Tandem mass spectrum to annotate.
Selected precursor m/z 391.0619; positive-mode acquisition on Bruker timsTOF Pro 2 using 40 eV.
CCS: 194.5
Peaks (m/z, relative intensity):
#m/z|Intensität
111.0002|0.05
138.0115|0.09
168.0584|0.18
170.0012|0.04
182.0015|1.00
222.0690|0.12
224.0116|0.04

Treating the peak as [M+H]+ leaves a neutral of 391.0619 - 1.0073 = 390.0546 Da.
Taking C19H16Cl2N2O3 from the 219 candidates at 10 ppm (+2.1 ppm error, RDBE 12).
How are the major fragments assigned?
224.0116 C10H7ClNO3+, loss of C9H10ClN
222.0690 C12H13ClNO+, loss of C7H4ClNO2
182.0015 C8H5ClNO2+, loss of C11H12ClNO
170.0012 C7H5ClNO2+, loss of C12H12ClNO
168.0584 C9H11ClN+, loss of C10H6ClNO3
138.0115 C7H5ClN+, loss of C12H12ClNO3
111.0002 C6H4Cl+, loss of C13H13ClN2O3
The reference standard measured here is 6-chloro-3-[3-(6-chloro-1,2,3,4-tetrahydroisoquinolin-2-yl)-3-oxopropyl]-2,3-dihydro-1,3-benzoxazol-2-one, C19H16Cl2N2O3, O=C(CCn1c(=O)oc2cc(Cl)ccc21)N1CCc2cc(Cl)ccc2C1.
